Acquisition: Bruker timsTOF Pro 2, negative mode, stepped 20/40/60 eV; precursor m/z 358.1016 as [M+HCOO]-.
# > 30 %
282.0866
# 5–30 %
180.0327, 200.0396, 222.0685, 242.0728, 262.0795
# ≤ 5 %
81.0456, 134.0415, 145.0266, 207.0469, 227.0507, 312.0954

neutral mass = 313.1038
precursor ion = C15H15F3N3O4-
fragments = 282.0866 C13H11F3N3O-, 262.0795 C13H10F2N3O-, 242.0728 C13H9FN3O-
formula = C14H14F3N3O2
rdbe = 8
groups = amide; alcohol; benzene ring; pyrazole; trifluoromethyl
smiles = c1ccc(C(CO)NC(=O)c2cnn(C)c2)c(C(F)(F)F)c1
name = N-{2-hydroxy-1-[2-(trifluoromethyl)phenyl]ethyl}-1-methyl-1H-pyrazole-4-carboxamide
